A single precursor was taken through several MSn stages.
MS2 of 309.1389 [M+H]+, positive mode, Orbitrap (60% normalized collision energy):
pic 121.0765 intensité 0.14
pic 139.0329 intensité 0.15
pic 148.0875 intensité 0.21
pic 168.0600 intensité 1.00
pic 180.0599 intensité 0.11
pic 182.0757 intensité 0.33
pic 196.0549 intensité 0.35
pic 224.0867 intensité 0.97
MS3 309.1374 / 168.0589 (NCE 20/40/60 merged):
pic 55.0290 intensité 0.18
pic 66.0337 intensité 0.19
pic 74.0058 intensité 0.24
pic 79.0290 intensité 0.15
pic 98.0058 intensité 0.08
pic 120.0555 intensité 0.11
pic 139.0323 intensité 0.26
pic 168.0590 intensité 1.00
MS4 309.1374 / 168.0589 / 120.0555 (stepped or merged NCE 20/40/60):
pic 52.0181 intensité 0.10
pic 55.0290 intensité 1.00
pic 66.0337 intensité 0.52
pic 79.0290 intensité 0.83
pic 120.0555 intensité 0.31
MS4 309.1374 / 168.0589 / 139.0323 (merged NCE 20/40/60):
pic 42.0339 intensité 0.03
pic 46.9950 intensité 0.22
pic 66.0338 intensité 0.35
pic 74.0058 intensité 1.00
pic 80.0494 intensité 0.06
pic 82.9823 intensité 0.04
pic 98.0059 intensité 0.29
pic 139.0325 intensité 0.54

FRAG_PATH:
C14H21N4O2S+, minus C7H11NO2 gives C7H10N3S+, minus CH4S gives C6H6N3+
C14H21N4O2S+, minus C7H11NO2 gives C7H10N3S+, minus CH3N gives C6H7N2S+
Question: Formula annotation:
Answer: C14H20N4O2S
Question: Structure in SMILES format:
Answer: C1CC1NC(=O)C1CN(c2cc(C)nc(SC)n2)CCO1
